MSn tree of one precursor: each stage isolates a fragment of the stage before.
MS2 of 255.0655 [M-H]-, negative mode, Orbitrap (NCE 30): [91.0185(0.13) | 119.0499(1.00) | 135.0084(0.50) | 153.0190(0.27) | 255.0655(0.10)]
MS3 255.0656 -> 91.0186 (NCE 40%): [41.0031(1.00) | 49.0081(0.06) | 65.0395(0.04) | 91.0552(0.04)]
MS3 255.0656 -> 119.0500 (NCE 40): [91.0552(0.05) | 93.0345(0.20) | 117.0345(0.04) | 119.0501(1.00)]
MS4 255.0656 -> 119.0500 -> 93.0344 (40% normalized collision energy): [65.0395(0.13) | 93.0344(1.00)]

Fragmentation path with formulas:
C15H11O4- -(C9H8O3)-> C6H3O-
C15H11O4- -(C7H4O3)-> C8H7O- -(C2H2)-> C6H5O-
Formula: C15H12O4
Class: Linear 1,3-diarylpropanoids / Chalcones and dihydrochalcones
Name: isoliquiritigenin
Smiles: O=C(C=Cc1ccc(O)cc1)c1ccc(O)cc1O
Reported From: Glycyrrhiza uralensis, Glycyrrhiza glabra and others
